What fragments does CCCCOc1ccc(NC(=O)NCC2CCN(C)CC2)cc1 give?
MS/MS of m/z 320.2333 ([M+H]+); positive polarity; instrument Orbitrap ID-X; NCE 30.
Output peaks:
[
112.112 | 183 C7H14N+
129.139 | 72 C7H17N2+
155.118 | 999 C8H15N2O+
320.234 | 136 C18H30N3O2+
]
